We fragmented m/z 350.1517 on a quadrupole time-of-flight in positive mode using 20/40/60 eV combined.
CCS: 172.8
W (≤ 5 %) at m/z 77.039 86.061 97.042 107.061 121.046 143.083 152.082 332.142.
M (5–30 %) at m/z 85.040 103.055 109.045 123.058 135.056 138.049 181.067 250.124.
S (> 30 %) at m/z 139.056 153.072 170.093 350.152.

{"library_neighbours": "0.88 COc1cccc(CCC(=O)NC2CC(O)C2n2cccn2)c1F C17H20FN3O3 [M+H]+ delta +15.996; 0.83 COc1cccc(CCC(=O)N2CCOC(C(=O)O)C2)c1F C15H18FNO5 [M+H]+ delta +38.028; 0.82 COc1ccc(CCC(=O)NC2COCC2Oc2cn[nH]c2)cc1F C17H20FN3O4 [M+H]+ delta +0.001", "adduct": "[M+H]+", "neutral_mass": "349.1438", "candidate_formulas": "C17H20FN3O4 (+1.8 ppm), C18H16FN7 (-2.0 ppm), C15H22F3N3OS (+2.5 ppm), C10H23N9OS2 (-6.5 ppm), C10H25FN3O7P (+8.6 ppm); 62 CHNOPSFCl formulas within 10 ppm", "formula": "C17H20FN3O4", "groups": "amide, methoxy, benzene ring, pyrazole, aryl fluoride", "smiles": "COc1cccc(CCC(=O)NC2COCC2Oc2cn[nH]c2)c1F"}
